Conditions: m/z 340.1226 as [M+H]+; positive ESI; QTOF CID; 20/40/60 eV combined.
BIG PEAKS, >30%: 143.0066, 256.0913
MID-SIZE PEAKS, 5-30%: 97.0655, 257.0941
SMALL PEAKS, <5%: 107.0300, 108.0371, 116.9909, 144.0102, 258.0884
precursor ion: C16H20ClFN3O2+
formula: C16H19ClFN3O2
rdbe: 8
groups: secondary amine; benzene ring; aryl fluoride; aryl chloride
smiles: c1ccc(CNC(c2nc(C)no2)C2CCOCC2)c(F)c1Cl
